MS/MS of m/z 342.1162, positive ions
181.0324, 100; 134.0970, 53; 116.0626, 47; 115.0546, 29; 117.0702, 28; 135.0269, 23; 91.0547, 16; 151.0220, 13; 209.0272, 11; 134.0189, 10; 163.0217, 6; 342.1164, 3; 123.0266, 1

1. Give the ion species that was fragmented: [M+H]+
2. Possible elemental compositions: C12H19N7OS2 (-1.0 ppm), C19H19NO3S (+1.1 ppm), C10H19F4NO7 (-2.5 ppm), C11H18ClF2N5O3 (+6.7 ppm), C12H19F3N3O3P (-7.9 ppm); 69 CHNOPSFCl formulas within 10 ppm
3. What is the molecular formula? C19H19NO3S
4. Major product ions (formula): 181.0324 C9H9O2S+; 134.0970 C9H12N+; 117.0702 C9H9+; 116.0626 C9H8+; 115.0546 C9H7+
5. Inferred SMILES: O=C(NC1(c2ccccc2)CC1)C1CCS(=O)(=O)c2ccccc21
6. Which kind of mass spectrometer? Bruker timsTOF Pro 2
7. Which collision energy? stepped 20/40/60 eV
8. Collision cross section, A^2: 175.6
